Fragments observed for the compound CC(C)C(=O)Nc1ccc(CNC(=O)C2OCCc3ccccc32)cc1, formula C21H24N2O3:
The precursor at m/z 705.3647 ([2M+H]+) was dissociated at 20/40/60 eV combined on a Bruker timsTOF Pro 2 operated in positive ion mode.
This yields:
353.1869	100
176.1075	96
106.0653	60
164.1079	25
133.0647	11
177.1035	2
Ion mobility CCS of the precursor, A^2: 253.7
